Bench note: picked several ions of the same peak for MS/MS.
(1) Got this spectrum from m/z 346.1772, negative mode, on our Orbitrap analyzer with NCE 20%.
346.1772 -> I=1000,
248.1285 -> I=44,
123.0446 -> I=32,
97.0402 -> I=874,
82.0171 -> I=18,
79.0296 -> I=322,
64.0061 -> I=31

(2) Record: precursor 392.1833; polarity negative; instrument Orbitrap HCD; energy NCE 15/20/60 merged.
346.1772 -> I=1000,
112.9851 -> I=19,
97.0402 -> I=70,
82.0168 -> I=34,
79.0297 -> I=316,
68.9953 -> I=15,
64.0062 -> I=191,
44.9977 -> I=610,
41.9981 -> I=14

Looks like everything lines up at 347.1845 from 346.1772 as [M-H]-, 347.1851 from 392.1833 as [M+HCOO]- neutral.
From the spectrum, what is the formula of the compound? C18H25N3O4. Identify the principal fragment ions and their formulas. from the [M-H]- precursor, 248.1285 C14H18NO3-; 123.0446 C7H7O2-; 97.0402 C4H5N2O-; 79.0296 C4H3N2-; 64.0061 C3N2-. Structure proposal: CCCCOc1ccc(C(C)NC(=O)c2cc(=O)[nH]n2C)cc1OC.
